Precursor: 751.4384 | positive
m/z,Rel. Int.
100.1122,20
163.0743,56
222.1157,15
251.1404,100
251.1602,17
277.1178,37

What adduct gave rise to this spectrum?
[2M+H]+
Exact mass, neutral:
375.2158
What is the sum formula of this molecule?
C20H29N3O4
Main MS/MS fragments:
277.1178 C14H17N2O4+, 251.1404 C13H19N2O3+, 163.0743 C10H11O2+, 100.1122 C6H14N+
Structure, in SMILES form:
O=C(CCNC(=O)NC1CCCCC1)NCCc1ccc2c(c1)OCCO2
Name:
3-[(cyclohexylcarbamoyl)amino]-N-[2-(2,3-dihydro-1,4-benzodioxin-6-yl)ethyl]propanamide
Instrument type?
Bruker timsTOF Pro 2
Which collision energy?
60 eV
CCS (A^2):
269.4
